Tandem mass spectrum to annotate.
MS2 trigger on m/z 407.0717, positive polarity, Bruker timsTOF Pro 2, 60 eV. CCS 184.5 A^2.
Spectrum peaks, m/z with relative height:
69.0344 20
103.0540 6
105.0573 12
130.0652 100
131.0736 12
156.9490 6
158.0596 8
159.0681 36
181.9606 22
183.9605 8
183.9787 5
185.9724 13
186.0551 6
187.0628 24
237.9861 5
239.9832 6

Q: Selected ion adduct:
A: [M+H]+
Q: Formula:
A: C17H19BrN4O3
Q: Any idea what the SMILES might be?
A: CC(=O)NC(C)(C)c1noc(C2CCN(c3ccccc3Br)C2=O)n1
